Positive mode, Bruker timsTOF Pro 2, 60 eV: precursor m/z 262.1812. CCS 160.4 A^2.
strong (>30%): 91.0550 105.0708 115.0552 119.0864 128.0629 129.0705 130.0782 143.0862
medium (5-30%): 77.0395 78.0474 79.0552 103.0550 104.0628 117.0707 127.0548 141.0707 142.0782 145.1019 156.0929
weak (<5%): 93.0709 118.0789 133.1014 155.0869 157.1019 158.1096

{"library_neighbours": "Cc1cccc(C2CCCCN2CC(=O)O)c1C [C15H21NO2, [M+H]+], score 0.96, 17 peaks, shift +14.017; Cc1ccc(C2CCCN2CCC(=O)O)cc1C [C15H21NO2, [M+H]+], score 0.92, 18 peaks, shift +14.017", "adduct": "[M+H]+", "candidate_formulas": "C9H23N7S (+1.4 ppm), C16H23NO2 (+4.0 ppm), C11H21F2N5 (-9.9 ppm), C9H20FN7O (+9.9 ppm); 7 CHNOPSFCl formulas within 10 ppm", "formula": "C16H23NO2", "fragments": "129.0705 C10H9+, 128.0629 C10H8+, 119.0864 C9H11+, 115.0552 C9H7+, 91.0550 C7H7+", "diagnostic_ions": "91.0550 = benzyl/tropylium, 77.0395 = phenyl", "name": "3-[2-(2,3-dimethylphenyl)piperidin-1-yl]propanoic acid", "smiles": "Cc1cccc(C2CCCCN2CCC(=O)O)c1C"}
